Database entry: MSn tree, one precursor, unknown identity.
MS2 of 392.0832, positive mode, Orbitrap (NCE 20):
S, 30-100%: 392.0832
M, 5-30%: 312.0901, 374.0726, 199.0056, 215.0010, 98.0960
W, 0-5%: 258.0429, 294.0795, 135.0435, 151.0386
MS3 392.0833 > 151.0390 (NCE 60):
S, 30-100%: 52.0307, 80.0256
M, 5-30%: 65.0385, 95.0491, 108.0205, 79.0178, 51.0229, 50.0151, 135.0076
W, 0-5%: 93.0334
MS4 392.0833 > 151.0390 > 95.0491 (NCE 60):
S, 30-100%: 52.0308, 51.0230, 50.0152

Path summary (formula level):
C15H22NO7S2+ -(C7H15NO4S2)-> C8H7O3+ -(C2O2)-> C6H7O+
Adduct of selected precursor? [M+H]+
Predicted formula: C15H21NO7S2
SMILES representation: COc1ccc(S(=O)(=O)N2CCCC(S(C)(=O)=O)CC2)cc1C(=O)O
